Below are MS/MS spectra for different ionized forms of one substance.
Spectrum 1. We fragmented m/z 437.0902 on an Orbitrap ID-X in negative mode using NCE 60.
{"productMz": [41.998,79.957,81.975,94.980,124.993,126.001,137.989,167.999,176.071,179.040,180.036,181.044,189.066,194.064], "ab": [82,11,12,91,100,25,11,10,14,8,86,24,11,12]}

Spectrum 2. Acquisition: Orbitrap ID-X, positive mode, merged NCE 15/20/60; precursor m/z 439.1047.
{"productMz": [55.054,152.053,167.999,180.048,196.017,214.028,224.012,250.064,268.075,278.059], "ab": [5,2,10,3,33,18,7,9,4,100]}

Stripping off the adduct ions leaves 438.0975 from 437.0902 as [M-H]-; 438.0974 from 439.1047 as [M+H]+.
Formula: C19H17F3N4O3S
Fragments: from the [M+H]+ precursor, 278.059 C12H12N3O3S+, 250.064 C11H12N3O2S+, 224.012 C8H6N3O3S+, 196.017 C7H6N3O2S+, 167.999 C6H4N2O2S+
Smiles: O=C(Cn1ncc2c(c1=O)N(CC1CC1)C(=O)CS2)Nc1ccccc1C(F)(F)F
